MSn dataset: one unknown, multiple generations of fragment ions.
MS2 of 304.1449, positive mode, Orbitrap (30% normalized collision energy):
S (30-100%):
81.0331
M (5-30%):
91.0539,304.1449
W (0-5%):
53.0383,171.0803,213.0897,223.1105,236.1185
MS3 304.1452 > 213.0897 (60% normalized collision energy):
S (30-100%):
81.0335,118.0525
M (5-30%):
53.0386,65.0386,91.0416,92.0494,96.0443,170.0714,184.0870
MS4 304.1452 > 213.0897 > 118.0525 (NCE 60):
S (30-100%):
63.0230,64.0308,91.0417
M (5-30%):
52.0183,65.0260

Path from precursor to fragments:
C19H18N3O+ -(C7H7)-> C12H11N3O+ -(C5H5NO)-> C7H6N2+
Adduct	[M+H]+
Formula	C19H17N3O
Smiles	c1ccc(Cn2c(NCc3ccco3)nc3ccccc32)cc1
